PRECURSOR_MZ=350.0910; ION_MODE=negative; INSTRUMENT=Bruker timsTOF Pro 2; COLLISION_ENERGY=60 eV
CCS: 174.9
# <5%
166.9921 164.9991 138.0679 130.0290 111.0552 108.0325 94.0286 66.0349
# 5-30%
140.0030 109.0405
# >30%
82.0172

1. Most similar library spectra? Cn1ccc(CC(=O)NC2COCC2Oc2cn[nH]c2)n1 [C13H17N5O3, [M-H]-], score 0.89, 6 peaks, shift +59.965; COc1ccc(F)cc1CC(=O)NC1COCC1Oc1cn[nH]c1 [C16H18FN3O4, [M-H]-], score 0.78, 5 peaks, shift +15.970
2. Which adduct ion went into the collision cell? [M-H]-
3. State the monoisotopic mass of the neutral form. 351.0986
4. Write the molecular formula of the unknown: C16H18ClN3O4
5. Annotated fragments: 109.0405 C5H5N2O-
6. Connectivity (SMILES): COc1cccc(Cl)c1CC(=O)NC1COCC1Oc1cn[nH]c1
7. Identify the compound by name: 2-(2-chloro-6-methoxyphenyl)-N-[(3S,4S)-4-(1H-pyrazol-4-yloxy)oxolan-3-yl]acetamide
